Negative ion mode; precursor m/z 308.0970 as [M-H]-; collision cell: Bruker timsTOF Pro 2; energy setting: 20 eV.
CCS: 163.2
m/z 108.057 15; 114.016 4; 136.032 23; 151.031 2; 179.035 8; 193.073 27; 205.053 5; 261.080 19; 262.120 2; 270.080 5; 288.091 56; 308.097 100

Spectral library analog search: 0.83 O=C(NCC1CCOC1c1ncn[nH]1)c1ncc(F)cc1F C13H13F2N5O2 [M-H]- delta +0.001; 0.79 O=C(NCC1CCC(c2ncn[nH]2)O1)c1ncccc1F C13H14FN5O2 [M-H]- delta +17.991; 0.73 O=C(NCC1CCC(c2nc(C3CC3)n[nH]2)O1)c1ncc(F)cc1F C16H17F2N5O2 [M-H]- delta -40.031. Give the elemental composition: C13H13F2N5O2. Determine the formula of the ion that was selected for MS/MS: C13H12F2N5O2-. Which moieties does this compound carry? amide, pyridine, aryl fluoride. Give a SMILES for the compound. O=C(NCC1CCC(c2ncn[nH]2)O1)c1ncc(F)cc1F.
